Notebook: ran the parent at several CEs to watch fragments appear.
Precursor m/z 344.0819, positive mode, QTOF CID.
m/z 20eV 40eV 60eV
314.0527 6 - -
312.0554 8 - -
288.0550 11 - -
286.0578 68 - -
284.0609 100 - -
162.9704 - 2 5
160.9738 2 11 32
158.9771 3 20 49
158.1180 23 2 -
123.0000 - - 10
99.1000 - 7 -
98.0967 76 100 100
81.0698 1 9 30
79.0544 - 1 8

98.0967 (C6H12N+) becomes the base peak at high energy, while 284.0609 (C14H16Cl2NO+) holds that role at low energy.
{"adduct": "[M+H]+", "fragments": "284.0609 C14H16Cl2NO+; 158.9771 C7H5Cl2+; 158.1180 C8H16NO2+; 98.0967 C6H12N+; 81.0698 C6H9+", "formula": "C16H19Cl2NO3", "smiles": "COC(=O)C1(NC(=O)Cc2ccc(Cl)c(Cl)c2)CCCCC1", "name": "methyl 1-[2-(3,4-dichlorophenyl)acetamido]cyclohexane-1-carboxylate"}
